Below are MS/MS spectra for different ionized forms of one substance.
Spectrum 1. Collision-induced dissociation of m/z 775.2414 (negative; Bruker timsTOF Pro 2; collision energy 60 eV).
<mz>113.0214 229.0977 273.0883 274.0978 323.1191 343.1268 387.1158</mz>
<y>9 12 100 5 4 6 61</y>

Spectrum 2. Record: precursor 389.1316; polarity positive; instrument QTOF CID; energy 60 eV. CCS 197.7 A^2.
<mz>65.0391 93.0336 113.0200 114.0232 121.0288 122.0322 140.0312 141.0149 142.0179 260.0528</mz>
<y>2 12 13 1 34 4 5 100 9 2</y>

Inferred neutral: 388.1243 from 775.2414 as [2M-H]-, 388.1243 from 389.1316 as [M+H]+
Question: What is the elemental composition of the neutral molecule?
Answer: C20H18F2N2O4
Question: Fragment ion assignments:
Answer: from the [2M-H]- precursor, 387.1158 C20H17F2N2O4-; 273.0883 C14H13N2O4-; 229.0977 C13H13N2O2-; 113.0214 C6H3F2-
Question: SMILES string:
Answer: C1CC(C(=O)O)CCN1C(=O)c1ccc(NC(=O)c2cc(F)ccc2F)cc1
Question: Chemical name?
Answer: 1-[4-(2,5-difluorobenzamido)benzoyl]piperidine-4-carboxylic acid
